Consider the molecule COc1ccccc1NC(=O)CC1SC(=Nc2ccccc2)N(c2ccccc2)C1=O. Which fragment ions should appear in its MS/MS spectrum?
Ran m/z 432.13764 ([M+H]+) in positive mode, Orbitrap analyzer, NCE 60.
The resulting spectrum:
abundant, above 30% of base peak: 94.06487, 136.02136, 176.07047, 195.09148, 204.06539, 281.07442 | less abundant, 5-30%: 146.05978, 161.04690
